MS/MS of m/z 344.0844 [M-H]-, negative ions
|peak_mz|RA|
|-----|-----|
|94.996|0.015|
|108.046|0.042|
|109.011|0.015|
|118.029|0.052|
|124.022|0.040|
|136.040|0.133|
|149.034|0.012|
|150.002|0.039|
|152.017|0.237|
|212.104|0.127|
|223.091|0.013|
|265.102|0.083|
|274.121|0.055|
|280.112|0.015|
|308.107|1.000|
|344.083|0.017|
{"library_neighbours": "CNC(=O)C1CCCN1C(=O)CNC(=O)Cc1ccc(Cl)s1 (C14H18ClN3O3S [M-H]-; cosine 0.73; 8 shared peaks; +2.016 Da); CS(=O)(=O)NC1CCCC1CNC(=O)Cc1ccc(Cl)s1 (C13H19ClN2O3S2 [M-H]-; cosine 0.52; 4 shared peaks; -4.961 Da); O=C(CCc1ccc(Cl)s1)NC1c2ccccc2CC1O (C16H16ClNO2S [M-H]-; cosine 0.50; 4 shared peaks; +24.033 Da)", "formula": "C14H20ClN3O3S", "rdbe": "6", "smiles": "O=C(CNC(=O)Cc1ccc(Cl)s1)NCCN1CCOCC1", "instrument": "Bruker timsTOF Pro 2", "collision_energy": "20/40/60 eV combined", "ccs": "190.2"}
